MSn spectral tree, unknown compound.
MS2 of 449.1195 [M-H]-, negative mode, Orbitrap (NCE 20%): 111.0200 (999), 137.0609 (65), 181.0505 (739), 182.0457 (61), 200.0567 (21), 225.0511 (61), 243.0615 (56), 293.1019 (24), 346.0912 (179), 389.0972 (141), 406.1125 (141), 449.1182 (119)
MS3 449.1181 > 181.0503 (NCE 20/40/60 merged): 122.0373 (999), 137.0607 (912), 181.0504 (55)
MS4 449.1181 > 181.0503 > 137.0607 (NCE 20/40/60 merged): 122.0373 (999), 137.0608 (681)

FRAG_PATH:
C20H21N2O10- -(C11H12N2O6)-> C9H9O4- -(CO2)-> C8H9O2-
- Deduce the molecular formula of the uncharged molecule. C20H22N2O10
- Natural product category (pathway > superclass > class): Carbohydrates; Nucleosides
- Top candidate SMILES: COc1cc(O)cc(C)c1C(=O)OC1C(CO)OC(n2ccc(=O)[nH]c2=O)C1OC(C)=O
- Name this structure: kipukasin B
- Reported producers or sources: Aspergillus versicolor
